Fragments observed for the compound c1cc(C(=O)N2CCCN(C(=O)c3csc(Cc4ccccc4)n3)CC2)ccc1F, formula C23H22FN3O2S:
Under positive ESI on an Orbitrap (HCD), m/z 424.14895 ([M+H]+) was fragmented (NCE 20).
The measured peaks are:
123.02399 46% C7H4FO+
220.04292 11%
256.09021 13% C14H14N3S+
284.12180 4% C16H18N3S+
300.11661 2% C16H18N3OS+
424.14883 100% C23H23FN3O2S+
